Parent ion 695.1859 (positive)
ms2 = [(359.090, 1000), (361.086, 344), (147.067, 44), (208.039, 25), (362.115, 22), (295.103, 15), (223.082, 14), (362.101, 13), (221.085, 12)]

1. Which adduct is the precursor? [2M+Na]+
2. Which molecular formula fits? C15H17ClN4O3
3. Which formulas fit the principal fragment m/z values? 147.067 C7H7N4+
4. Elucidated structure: COCC(=O)N1CCN(c2nc(-c3cccc(Cl)c3)no2)CC1
5. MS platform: Bruker timsTOF Pro 2
6. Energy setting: 20/40/60 eV combined
